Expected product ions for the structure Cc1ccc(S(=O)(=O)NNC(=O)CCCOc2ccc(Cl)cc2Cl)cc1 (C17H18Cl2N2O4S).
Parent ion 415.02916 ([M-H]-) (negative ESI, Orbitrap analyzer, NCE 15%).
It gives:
m_z: [155.01645, 160.95581, 253.06443, 415.02844]
RelativeIntensity: [1000, 913, 87, 30]
